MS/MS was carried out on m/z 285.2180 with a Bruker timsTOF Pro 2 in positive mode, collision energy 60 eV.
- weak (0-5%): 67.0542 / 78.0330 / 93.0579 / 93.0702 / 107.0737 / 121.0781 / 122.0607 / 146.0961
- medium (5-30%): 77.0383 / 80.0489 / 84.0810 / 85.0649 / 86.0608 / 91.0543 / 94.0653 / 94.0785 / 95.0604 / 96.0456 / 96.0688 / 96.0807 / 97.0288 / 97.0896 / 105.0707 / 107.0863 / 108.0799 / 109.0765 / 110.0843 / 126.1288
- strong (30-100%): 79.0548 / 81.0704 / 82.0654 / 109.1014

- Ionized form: [M+H]+
- Neutral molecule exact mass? 284.2100
- Ion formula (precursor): C15H29N2O3+
- Suggest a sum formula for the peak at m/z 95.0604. C5H7N2+
- Which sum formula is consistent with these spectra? C15H28N2O3
- From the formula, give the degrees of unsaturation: 3
- Which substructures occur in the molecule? amide; alcohol; primary amine
- In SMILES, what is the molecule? CCOC1CC(NC(=O)C2(N)CC(O)C2)C1(CC)CC
